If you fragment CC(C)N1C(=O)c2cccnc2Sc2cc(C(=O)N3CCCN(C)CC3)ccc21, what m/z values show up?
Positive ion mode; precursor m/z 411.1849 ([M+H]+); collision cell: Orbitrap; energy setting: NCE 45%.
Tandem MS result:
113.071;2 C5H9N2O+, 212.016;4 C12H6NOS+, 227.027;8 C12H7N2OS+, 255.022;100 C13H7N2O2S+, 297.069;49 C16H13N2O2S+, 312.081;6 C16H14N3O2S+, 354.127;6 C19H20N3O2S+, 368.143;3 C20H22N3O2S+
